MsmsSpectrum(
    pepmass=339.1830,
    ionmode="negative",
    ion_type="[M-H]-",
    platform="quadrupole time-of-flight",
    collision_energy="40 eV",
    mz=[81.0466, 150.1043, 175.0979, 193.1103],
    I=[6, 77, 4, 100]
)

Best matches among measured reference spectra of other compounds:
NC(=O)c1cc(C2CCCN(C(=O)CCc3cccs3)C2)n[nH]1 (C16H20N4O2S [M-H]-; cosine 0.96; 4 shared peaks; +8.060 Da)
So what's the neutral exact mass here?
340.1899
Anyone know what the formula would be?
C19H24N4O2
Give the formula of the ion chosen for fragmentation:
C19H23N4O2-
Compound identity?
3-{1-[3-(4-methylphenyl)propanoyl]piperidin-3-yl}-1H-pyrazole-5-carboxamide
Give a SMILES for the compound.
NC(=O)c1cc(C2CCCN(C(=O)CCc3ccc(C)cc3)C2)n[nH]1
